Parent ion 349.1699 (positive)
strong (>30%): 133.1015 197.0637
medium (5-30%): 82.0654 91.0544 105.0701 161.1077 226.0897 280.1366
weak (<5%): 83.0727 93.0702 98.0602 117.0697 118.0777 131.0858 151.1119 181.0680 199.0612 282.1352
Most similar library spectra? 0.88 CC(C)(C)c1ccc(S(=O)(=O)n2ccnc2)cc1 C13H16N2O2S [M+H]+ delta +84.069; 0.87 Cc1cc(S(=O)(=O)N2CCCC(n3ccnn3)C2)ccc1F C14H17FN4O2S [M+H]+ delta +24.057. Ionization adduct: [M+H]+. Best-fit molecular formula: C17H24N4O2S. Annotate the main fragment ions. 280.1366 C15H22NO2S+, 197.0637 C10H13O2S+, 133.1015 C10H13+. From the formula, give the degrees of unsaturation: 8. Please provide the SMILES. CC(C)(C)c1ccc(S(=O)(=O)N2CCCC(n3cncn3)C2)cc1. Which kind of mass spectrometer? Bruker timsTOF Pro 2. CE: 40 eV. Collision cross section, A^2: 189.2.
